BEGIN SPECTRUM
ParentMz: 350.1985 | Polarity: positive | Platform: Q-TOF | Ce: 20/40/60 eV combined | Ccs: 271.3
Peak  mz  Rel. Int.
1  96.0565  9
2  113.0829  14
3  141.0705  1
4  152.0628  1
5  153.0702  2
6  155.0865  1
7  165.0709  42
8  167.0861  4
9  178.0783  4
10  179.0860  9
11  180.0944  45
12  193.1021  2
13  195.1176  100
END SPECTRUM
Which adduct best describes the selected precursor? [M+H]+
What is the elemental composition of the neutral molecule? C20H23N5O
Name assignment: 1-[bis(2-methylphenyl)methyl]-3-[(3-methyl-1H-1,2,4-triazol-5-yl)methyl]urea
Any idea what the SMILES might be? Cc1n[nH]c(CNC(=O)NC(c2ccccc2C)c2ccccc2C)n1
